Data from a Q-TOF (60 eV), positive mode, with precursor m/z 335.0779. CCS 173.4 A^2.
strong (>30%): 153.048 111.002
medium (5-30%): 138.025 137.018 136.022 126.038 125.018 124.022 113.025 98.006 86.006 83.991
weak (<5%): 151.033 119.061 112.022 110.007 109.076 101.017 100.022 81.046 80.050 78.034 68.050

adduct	[M+H]+
precursor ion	C15H13F2N4OS+
fragments	153.048 C7H9N2S+, 151.033 C7H7N2S+, 138.025 C6H6N2S+, 136.022 C7H6NS+, 126.038 C6H8NS+, 111.002 C4H3N2S+, 98.006 C4H4NS+, 83.991 C3H2NS+
formula	C15H12F2N4OS
rdbe	11
smiles	Fc1ccc(-c2noc(C3CCCN3c3nccs3)n2)cc1F
name	3-(3,4-difluorophenyl)-5-[1-(1,3-thiazol-2-yl)pyrrolidin-2-yl]-1,2,4-oxadiazole
